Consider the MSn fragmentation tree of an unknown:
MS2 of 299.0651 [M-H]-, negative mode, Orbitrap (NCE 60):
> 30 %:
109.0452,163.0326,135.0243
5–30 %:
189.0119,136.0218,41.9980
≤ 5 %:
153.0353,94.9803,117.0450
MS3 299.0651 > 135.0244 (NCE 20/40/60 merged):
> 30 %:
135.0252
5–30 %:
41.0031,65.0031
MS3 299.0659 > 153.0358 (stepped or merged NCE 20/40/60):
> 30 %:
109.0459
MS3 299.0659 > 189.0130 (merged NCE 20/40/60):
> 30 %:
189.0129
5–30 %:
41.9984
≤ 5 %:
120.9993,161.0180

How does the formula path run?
C16H12FN2OS- -(C7H7F)-> C9H5N2OS-
Formula	C16H13FN2OS
Smiles	Cc1nc2ccc(NC(=O)Cc3ccc(F)cc3)cc2s1
